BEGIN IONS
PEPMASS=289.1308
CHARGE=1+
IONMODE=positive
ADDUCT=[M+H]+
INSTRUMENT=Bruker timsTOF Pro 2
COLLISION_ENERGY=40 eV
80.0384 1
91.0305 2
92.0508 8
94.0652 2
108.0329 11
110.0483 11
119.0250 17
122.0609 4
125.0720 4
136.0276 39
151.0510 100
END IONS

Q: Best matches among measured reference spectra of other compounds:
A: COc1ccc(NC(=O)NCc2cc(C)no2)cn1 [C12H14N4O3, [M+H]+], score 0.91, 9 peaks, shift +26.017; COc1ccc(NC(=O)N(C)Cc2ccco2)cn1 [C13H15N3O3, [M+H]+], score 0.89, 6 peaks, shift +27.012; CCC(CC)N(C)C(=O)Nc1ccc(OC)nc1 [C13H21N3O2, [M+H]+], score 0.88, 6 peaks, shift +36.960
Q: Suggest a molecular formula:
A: C14H16N4O3
Q: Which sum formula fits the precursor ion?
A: C14H17N4O3+
Q: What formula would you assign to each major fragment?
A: 151.0510 C7H7N2O2+, 136.0276 C6H4N2O2+, 119.0250 C6H3N2O+
Q: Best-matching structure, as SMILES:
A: COc1ccc(NC(=O)NCc2cccnc2OC)cn1
Q: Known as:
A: 3-(6-methoxypyridin-3-yl)-1-[(2-methoxypyridin-3-yl)methyl]urea
